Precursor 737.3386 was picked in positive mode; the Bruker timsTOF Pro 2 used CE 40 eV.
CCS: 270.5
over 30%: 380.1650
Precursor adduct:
[2M+Na]+
Top-ranked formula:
C21H24FNO3
